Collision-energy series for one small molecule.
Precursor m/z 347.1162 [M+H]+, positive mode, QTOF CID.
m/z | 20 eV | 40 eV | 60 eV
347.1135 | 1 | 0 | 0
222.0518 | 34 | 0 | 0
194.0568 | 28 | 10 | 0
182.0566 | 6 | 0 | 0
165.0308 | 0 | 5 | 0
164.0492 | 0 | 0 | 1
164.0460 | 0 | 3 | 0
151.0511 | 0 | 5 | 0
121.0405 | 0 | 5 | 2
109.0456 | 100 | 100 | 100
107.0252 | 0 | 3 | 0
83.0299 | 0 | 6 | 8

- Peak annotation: 222.0518 C9H8N3O4+; 109.0456 C7H6F+
- Which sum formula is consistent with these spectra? C16H15FN4O4
- Structure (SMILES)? N#Cc1cn(CCO)c(=O)n(CC(=O)NCc2ccc(F)cc2)c1=O
